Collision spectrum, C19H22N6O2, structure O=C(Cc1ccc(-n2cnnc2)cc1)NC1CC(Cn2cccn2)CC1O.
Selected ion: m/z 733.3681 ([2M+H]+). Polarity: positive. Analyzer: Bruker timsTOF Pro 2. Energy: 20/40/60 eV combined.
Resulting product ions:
# big peaks (30-100%)
367.1880 [C19H23N6O2+]
# mid-size peaks (5-30%)
349.1774 [C19H21N6O+]
# small peaks (0-5%)
96.0816 [C6H10N+]
